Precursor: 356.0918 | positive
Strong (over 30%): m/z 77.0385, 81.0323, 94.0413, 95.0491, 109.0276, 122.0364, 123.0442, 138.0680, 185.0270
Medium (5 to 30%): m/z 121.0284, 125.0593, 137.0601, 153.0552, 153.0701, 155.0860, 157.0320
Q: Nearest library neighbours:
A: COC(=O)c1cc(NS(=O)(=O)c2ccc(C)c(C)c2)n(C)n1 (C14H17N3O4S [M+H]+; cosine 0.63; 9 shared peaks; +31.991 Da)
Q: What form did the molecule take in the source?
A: [M+H]+
Q: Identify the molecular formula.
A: C14H17N3O6S
Q: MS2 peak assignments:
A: 185.0270 C8H9O3S+, 137.0601 C8H9O2+, 123.0442 C7H7O2+, 122.0364 C5H4N3O+, 121.0284 C7H5O2+, 95.0491 C6H7O+, 94.0413 C4H4N3+, 77.0385 C6H5+
Q: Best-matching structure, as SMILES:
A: CCOC(=O)c1cc(NS(=O)(=O)c2ccc(OC)c(OC)c2)[nH]n1
Q: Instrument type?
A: Bruker timsTOF Pro 2
Q: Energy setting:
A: 60 eV
Q: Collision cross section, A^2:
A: 187.6
